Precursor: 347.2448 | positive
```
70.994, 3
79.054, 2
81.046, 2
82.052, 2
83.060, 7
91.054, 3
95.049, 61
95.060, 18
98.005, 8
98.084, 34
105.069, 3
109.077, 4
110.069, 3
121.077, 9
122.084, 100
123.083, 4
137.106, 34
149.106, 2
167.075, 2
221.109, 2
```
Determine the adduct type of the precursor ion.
[M+H]+
Formulas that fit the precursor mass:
C16H31FN4O3 (-1.4 ppm), C19H30N4O2 (+1.9 ppm), C19H38OS2 (+3.2 ppm), C14H30F4N4O (+5.6 ppm), C18H34O6 (+5.7 ppm); 18 CHNOPSFCl formulas within 10 ppm
What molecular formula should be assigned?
C19H30N4O2
Annotate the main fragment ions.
137.106 C8H13N2+, 122.084 C7H10N2+, 98.084 C5H10N2+, 95.060 C5H7N2+, 95.049 C6H7O+
What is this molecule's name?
[(3-tert-butyl-1H-pyrazol-4-yl)methyl][2-(5-methylfuran-2-yl)-2-(morpholin-4-yl)ethyl]amine
Candidate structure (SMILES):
Cc1ccc(C(CNCc2c[nH]nc2C(C)(C)C)N2CCOCC2)o1
Which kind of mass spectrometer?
Bruker timsTOF Pro 2
Collision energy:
60 eV
CCS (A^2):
182.7
